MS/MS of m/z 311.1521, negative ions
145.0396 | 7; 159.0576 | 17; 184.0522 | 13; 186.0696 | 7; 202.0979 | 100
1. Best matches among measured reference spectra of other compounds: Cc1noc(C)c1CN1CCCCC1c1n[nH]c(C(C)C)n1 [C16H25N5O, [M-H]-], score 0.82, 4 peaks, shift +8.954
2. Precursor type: [M-H]-
3. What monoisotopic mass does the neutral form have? 312.1586
4. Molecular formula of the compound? C17H20N4O2
5. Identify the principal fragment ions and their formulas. 202.0979 C11H12N3O-; 184.0522 C10H6N3O-; 159.0576 C9H7N2O-
6. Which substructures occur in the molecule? tertiary amine, benzene ring, pyrimidine
7. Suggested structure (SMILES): CCN(Cc1nc2ccccc2c(=O)[nH]1)Cc1c(C)noc1C
8. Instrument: Bruker timsTOF Pro 2
9. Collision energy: 40 eV
10. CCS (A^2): 174.6
